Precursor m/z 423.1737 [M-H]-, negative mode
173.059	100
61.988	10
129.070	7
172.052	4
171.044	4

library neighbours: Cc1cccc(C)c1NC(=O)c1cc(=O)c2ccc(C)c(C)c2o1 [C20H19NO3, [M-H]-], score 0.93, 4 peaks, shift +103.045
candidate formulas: C22H30F2N2S2 (-2.1 ppm), C24H28N2O3S (-2.6 ppm), C14H23F3N8O4 (+3.6 ppm), C24H25F5O (-3.7 ppm), C21H29ClF4O2 (+4.1 ppm); 77 CHNOPSFCl formulas within 5 ppm
formula: C24H28N2O3S
fragments: 173.059 C11H9O2-, 172.052 C11H8O2-, 171.044 C11H7O2-, 129.070 C10H9-
groups: amide; tertiary amine; benzene ring; thiophene
smiles: O=C(NCC(c1cccs1)N1CCCCCC1)c1cc(=O)c2c(C)cc(C)cc2o1
instrument: Orbitrap ID-X
collision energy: 60% (normalized)
